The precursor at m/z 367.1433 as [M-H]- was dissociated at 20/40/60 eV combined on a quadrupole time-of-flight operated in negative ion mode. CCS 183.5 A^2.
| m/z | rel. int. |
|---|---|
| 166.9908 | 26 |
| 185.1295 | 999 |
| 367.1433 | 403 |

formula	C18H25ClN2O4
smiles	CCN(CC(=O)O)C1CCN(C(=O)Cc2cc(Cl)ccc2OC)CC1
